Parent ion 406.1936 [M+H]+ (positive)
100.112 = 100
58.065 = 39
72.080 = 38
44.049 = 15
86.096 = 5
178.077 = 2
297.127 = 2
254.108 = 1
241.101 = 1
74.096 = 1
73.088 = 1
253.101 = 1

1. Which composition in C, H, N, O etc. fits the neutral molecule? C26H28ClNO
2. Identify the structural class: Stilbenes
3. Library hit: Enclomiphene
4. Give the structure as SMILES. CCN(CC)CCOc1ccc(C(=C(Cl)c2ccccc2)c2ccccc2)cc1
5. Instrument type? Orbitrap ID-X
6. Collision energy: NCE 45%
